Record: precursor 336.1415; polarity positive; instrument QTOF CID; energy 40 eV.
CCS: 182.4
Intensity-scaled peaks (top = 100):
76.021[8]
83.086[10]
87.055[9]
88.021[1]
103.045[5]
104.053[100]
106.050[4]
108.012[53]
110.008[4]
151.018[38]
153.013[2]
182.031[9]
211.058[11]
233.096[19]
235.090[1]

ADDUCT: [M+H]+
FORMULA: C13H25N3O3S2
GROUPS: sulfonamide, urea, thioether
SMILES: O=C(NCCS(=O)(=O)N1CCSCC1)NC1CCCCC1
